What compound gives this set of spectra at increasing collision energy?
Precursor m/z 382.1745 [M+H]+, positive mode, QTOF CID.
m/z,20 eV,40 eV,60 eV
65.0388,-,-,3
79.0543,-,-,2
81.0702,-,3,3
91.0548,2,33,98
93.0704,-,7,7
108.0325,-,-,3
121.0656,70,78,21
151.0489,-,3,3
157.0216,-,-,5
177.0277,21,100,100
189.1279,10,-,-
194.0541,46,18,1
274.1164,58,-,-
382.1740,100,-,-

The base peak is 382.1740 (C19H23F3N3O2+) when the collision energy is low and 177.0277 (C6H4F3N2O+) when it is high.
Question: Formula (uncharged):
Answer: C19H22F3N3O2
Question: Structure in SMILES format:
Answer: COc1ccccc1C1(CNC(=O)c2cnn(CC(F)(F)F)c2)CCCC1
